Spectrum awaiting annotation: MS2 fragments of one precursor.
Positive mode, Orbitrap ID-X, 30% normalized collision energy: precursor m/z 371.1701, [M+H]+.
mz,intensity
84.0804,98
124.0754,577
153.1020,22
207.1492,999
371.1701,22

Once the [M+H]+ adduct is accounted for, M = 371.1701 - 1.0073 = 370.1628 Da.
41 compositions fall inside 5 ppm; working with C17H21F3N4O2 (+3.1 ppm; RDBE 8).
So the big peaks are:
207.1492 C12H19N2O+, loss of C5H3F3N2O
124.0754 C7H10NO+, loss of C10H12F3N3O
84.0804 C5H10N+, loss of C12H12F3N3O2; tetrahydropyridinium (piperidine type)
Cleaved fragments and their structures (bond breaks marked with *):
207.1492 *C1CCN(Cc2ncoc2C(C)C)CC1
124.0754 *Cc1ncoc1C(C)C
84.0804 *C1CCN(*)CC1
We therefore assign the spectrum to c1(OC2CCN(Cc3ncoc3C(C)C)CC2)nccc(C(F)(F)F)n1, a compound of formula C17H21F3N4O2.
